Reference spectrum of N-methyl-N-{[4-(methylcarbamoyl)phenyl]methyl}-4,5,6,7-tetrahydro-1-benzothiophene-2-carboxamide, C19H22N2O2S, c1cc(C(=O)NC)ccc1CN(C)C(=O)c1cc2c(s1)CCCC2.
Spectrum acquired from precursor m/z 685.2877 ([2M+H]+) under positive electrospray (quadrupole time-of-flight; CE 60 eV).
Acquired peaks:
DOMINANT (over 30%): 148.076 [C9H10NO+], 165.037 [C9H9OS+]. INTERMEDIATE (5 to 30%): 120.081 [C8H10N+], 166.090, 178.069 [C10H12NS+], 286.126 [C17H20NOS+]. MINOR (up to 5%): 131.087, 137.044 [C8H9S+], 259.181.
